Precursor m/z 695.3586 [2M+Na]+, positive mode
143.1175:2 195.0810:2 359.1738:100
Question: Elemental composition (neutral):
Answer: C21H24N2O2
Question: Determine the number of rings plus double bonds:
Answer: 11
Question: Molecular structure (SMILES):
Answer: CC(=O)N1CCCN(C(=O)C2CC2c2cccc3ccccc23)CC1
Question: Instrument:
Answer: Bruker timsTOF Pro 2
Question: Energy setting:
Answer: 60 eV
Question: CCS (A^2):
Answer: 258.7
